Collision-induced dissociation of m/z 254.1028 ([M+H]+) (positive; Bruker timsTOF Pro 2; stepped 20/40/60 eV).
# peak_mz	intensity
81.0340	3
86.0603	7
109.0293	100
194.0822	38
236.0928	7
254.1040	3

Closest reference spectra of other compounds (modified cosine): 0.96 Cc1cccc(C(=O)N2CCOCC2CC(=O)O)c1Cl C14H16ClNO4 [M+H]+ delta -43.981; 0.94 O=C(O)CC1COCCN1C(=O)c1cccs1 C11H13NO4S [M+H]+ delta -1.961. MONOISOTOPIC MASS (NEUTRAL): 253.0950. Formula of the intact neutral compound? C12H15NO5. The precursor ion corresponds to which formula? C12H16NO5+. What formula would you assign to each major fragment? 236.0928 C12H14NO4+; 194.0822 C10H12NO3+; 109.0293 C6H5O2+; 86.0603 C4H8NO+; 81.0340 C5H5O+. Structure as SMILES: O=C(c1occc1C)N1CCOCC1CC(=O)O.
